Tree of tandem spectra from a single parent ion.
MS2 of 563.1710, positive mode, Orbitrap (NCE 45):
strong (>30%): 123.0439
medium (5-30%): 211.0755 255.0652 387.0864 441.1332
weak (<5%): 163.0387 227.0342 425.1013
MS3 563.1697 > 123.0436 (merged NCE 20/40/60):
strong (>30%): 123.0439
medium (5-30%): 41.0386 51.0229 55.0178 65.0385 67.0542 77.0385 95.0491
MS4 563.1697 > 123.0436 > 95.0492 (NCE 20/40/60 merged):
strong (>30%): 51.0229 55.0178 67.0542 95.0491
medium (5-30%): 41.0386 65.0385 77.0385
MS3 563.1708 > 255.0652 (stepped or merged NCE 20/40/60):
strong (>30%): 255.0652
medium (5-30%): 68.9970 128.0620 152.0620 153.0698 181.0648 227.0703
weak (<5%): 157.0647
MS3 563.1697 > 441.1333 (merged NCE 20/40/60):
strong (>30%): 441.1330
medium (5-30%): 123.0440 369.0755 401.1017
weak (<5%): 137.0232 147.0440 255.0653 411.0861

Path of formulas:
C34H27O8+ -(C27H20O6)-> C7H7O2+ -(CO)-> C6H7O+
C34H27O8+ -(C19H16O4)-> C15H11O4+
C34H27O8+ -(C7H6O2)-> C27H21O6+
{"adduct": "[M+H]+", "formula": "C34H26O8", "class": "Phenylpropanoids and polyketides > 2-arylbenzofuran flavonoids", "smiles": "CC1=CC2c3c(O)cc(-c4cc5ccc(O)cc5o4)cc3OC3(c4ccc(O)cc4O)Oc4cc(O)ccc4C(C1)C23", "name": "Albanol A", "main_family": "Moraceae"}
